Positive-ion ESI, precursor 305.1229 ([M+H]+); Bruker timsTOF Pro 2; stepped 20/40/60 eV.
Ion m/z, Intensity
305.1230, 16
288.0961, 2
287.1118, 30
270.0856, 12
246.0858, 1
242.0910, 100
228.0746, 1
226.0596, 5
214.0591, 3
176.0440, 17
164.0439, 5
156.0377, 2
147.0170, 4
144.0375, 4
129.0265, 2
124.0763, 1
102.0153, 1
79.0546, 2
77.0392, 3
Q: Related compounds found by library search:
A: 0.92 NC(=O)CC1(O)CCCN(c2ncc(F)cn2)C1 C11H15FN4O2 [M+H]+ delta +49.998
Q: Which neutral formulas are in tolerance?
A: C12H15F3N4O2 (+3.0 ppm), C14H24O3S2 (-3.5 ppm), C17H18ClFN2 (+4.5 ppm), C8H22FN4O3PS (+7.2 ppm); 41 CHNOPSFCl formulas within 10 ppm
Q: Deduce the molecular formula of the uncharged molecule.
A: C12H15F3N4O2
Q: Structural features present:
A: amide, alcohol, piperidine, pyrimidine, trifluoromethyl
Q: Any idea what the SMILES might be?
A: NC(=O)CC1(O)CCCN(c2nccc(C(F)(F)F)n2)C1
Q: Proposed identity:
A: 2-{3-hydroxy-1-[4-(trifluoromethyl)pyrimidin-2-yl]piperidin-3-yl}acetamide
